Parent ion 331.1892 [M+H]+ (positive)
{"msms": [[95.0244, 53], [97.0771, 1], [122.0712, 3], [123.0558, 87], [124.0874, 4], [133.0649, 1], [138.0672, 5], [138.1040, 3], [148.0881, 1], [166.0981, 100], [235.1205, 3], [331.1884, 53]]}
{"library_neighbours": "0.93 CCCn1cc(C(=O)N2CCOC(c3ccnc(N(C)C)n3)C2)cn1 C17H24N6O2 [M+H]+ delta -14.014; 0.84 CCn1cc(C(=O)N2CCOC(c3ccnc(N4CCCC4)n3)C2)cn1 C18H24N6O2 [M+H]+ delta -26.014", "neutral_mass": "330.1804", "formula": "C16H22N6O2", "smiles": "CCn1cc(C(=O)N2CCOC(c3ccnc(N(C)C)n3)C2)cn1", "name": "4-[4-(1-ethyl-1H-pyrazole-4-carbonyl)morpholin-2-yl]-N,N-dimethylpyrimidin-2-amine", "instrument": "Bruker timsTOF Pro 2", "collision_energy": "20/40/60 eV combined", "ccs": "183.6"}
